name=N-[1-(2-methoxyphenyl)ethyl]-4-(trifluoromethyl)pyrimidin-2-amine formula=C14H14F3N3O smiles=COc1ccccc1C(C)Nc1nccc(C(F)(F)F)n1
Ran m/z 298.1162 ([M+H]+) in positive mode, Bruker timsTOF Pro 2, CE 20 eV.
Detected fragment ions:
mz_array: [105.0704, 135.0812, 164.0437, 190.0591]
intensity_array: [3, 100, 11, 28]
ion: ["C8H9+", "C9H11O+", "C5H5F3N3+", "C7H7F3N3+"]
